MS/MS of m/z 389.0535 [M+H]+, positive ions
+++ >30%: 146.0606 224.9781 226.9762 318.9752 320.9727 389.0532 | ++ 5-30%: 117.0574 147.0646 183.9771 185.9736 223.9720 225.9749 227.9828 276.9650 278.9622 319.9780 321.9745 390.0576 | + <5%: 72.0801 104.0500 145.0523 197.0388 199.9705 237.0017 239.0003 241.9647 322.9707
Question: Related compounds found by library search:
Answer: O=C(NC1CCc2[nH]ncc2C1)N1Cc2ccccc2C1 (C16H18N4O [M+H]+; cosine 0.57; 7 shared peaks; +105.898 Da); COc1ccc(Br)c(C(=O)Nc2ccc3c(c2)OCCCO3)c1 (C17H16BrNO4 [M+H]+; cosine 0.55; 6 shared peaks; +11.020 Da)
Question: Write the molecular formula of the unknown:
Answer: C15H21BrN2O3S
Question: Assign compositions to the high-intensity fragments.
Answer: 318.9752 C10H12BrN2O3S+; 224.9781 C9H8BrNO+; 146.0606 C9H8NO+
Question: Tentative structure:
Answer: C(C)C(CC)N(C)S(=O)(=O)c1cc2c(cc1Br)NC(=O)CC2
Question: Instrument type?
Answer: Bruker timsTOF Pro 2
Question: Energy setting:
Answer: 20/40/60 eV combined
Question: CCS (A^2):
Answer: 187.2
